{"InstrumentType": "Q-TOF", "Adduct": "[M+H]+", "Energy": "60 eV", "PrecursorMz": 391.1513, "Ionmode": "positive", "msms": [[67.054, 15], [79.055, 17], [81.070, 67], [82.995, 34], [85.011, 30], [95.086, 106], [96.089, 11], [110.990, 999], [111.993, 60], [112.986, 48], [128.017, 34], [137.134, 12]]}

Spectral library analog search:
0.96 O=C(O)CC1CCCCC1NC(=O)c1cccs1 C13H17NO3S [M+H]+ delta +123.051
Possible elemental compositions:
C20H26N2O2S2 (+1.2 ppm), C15H21F3N6OS (-2.4 ppm), C23H22N2O2S (+9.8 ppm); 138 CHNOPSFCl formulas within 10 ppm
Candidate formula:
C20H26N2O2S2
Elemental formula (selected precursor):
C20H27N2O2S2+
Structure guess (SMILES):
CC1(C)CC(NC(=O)c2cccs2)CC(C)(CNC(=O)c2cccs2)C1
